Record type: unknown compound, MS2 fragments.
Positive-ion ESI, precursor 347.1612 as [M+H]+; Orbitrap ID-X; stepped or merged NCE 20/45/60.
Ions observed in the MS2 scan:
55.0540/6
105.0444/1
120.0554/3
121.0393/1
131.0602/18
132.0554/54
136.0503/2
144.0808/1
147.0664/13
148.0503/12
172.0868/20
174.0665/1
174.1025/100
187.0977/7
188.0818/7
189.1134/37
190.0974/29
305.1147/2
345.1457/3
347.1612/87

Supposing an [M+H]+ ion, M works out to 347.1612 - 1.0073 = 346.1539 Da.
The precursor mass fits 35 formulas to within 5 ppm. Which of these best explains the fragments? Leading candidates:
C19H18N6O -0.8 ppm, 100%
C11H22N8O3S +1.1 ppm, 88%
C11H20ClFN10 -1.7 ppm, 87%
C16H19FN6O2 -4.1 ppm, 99%
Best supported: C19H18N6O, mass error -0.8 ppm, RDBE 14.
Peak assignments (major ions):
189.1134 C10H13N4+, loss of C9H6N2O
187.0977 C10H11N4+, loss of C9H8N2O
148.0503 C7H6N3O+, loss of C12H13N3
147.0664 C7H7N4+, loss of C12H12N2O
132.0554 C7H6N3+, loss of C12H13N3O
131.0602 C8H7N2+, loss of C11H12N4O
55.0540 C4H7+, loss of C15H12N6O
Fragment-to-structure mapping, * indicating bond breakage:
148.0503 *c1cc(-c2noc(*)n2)ccn1
131.0602 *Cc1c[nH]c2ncccc12
55.0540 *CCCC*
Match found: C19H18N6O / n1cccc2c(Cc3nc(-c4ccnc(N5CCCC5)c4)no3)c[nH]c12
